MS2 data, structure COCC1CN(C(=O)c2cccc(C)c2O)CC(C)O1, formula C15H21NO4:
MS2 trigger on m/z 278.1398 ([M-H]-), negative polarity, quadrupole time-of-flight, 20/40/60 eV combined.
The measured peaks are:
|M/Z|RA|
|:---|:---|
|278.140|100|
|151.040|65|
|107.051|51|
|190.086|8|
|106.043|2|
Collision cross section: 164.2
